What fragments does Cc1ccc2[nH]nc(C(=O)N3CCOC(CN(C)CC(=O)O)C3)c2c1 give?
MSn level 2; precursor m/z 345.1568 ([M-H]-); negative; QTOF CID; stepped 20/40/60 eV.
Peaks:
345.157 -- 999, 131.062 -- 670,
301.167 -- 206, 175.051 -- 90,
287.153 -- 69, 214.098 -- 66,
88.041 -- 59, 186.068 -- 56
Collision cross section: 181.3
